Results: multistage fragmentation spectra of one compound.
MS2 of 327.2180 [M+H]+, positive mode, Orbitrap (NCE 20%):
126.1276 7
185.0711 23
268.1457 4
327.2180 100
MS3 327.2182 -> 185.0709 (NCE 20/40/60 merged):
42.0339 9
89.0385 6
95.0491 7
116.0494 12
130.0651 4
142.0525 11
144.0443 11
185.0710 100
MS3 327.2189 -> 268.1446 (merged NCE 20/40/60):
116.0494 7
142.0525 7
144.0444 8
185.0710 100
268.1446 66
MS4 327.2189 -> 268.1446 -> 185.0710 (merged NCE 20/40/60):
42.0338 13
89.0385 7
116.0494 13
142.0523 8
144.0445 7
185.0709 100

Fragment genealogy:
C19H27N4O+ -(C8H18N2)-> C11H9N2O+
C19H27N4O+ -(C3H9N)-> C16H18N3O+ -(C5H9N)-> C11H9N2O+
- Composition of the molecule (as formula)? C19H26N4O
- Proposed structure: c1ccccc1-c1nn(C)cc1C(=O)NC1CCN(C(C)C)CC1
